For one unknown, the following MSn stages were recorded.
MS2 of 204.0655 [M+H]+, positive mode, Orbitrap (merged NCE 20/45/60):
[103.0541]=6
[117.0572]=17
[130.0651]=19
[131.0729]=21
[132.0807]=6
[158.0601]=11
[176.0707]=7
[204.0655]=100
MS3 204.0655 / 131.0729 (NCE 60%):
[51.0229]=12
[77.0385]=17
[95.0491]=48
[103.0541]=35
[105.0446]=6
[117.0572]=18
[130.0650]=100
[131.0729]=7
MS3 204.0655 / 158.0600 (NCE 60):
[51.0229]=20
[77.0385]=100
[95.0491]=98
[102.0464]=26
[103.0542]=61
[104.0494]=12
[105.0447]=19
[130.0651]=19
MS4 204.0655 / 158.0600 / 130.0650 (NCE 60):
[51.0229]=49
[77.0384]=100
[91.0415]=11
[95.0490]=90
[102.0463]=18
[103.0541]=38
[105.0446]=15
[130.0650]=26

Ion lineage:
C11H10NO3+, minus C2HO3 gives C9H9N+
C11H10NO3+, minus CH2O2 gives C10H8NO+, minus CO gives C9H8N+
formula: C11H9NO3
smiles: Cc1nc(-c2ccco2)ccc1C(=O)O
